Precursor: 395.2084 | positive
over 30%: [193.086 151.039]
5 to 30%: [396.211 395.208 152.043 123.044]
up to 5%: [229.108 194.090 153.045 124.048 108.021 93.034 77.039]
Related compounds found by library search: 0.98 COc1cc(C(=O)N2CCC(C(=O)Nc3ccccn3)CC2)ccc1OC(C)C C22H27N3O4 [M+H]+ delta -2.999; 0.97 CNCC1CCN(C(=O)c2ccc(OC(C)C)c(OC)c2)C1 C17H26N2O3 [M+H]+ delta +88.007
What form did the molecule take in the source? [M+H]+
Neutral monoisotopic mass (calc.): 394.2005
Candidate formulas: C22H26N4O3 (+1.6 ppm), C18H34O7S (-3.6 ppm), C17H27ClN8O (+3.8 ppm); 72 CHNOPSFCl formulas within 10 ppm
Which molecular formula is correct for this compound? C22H26N4O3
Key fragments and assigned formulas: 193.086 C11H13O3+, 151.039 C8H7O3+, 123.044 C7H7O2+
Please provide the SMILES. COc1cc(C(=O)N2CCC(c3nnc4ccccn34)CC2)ccc1OC(C)C
Which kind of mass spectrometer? Bruker timsTOF Pro 2
Which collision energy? 20/40/60 eV combined
Collision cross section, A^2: 201.5
